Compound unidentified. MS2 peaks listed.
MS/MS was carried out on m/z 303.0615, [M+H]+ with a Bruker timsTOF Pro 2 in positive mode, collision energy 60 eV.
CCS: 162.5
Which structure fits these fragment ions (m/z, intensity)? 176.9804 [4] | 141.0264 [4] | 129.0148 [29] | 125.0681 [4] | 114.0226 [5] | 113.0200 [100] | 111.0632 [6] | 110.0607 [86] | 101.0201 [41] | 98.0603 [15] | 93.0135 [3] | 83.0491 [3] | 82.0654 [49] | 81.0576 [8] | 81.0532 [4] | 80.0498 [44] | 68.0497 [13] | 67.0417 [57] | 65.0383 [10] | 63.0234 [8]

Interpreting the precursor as [M+H]+ gives M = 303.0615 - 1.0073, i.e. 302.0542 Da.
Taking C12H12F2N2O3S from the 65 candidates at 10 ppm (+1.8 ppm error, RDBE 7).
Fragment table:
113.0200 C6H3F2+, loss of C6H10N2O3S
98.0603 C5H8NO+, loss of C7H5F2NO2S
82.0654 C5H8N+, loss of C7H5F2NO3S
80.0498 C5H6N+, loss of C7H7F2NO3S
67.0417 C4H5N+, loss of C8H8F2NO3S
Answer: C12H12F2N2O3S, CCc1cnc(CNS(=O)(=O)c2ccc(F)cc2F)o1
